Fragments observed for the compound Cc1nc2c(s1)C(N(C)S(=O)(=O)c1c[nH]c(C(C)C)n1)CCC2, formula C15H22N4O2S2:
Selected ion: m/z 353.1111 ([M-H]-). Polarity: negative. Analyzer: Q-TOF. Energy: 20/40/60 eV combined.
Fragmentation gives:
abundant [30-100%]: m/z 109.078 [C6H9N2-], 173.039 [C6H9N2O2S-], 353.112 [C15H21N4O2S2-]
less abundant [5-30%]: m/z 94.054 [C5H6N2-], 108.070 [C6H8N2-], 109.041, 124.064, 172.031 [C6H8N2O2S-]
low abundance [0-5%]: m/z 65.016 [C3HN2-], 202.065 [C7H12N3O2S-]
